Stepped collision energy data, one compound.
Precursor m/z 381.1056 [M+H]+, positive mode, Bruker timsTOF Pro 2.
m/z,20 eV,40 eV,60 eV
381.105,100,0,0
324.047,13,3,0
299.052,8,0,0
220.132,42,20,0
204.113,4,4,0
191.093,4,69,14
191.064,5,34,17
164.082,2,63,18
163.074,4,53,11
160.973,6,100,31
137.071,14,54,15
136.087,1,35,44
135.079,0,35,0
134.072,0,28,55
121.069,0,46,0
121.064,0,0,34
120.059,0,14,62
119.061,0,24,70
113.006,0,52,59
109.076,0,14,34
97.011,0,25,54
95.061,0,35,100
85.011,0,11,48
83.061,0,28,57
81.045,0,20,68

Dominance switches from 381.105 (C16H21N4O3S2+) to 95.061 (C5H7N2+) across the collision energy range.
Fragments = 324.047 C13H14N3O3S2+; 191.093 C9H11N4O+; 164.082 C8H10N3O+; 160.973 C5H5O2S2+; 137.071 C7H9N2O+; 136.087 C7H10N3+; 134.072 C7H8N3+; 119.061 C7H7N2+
Formula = C16H20N4O3S2
Smiles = C1CC1N1C(=O)CC(NS(=O)(=O)c2cc(C)cs2)C1c1ccnn1C
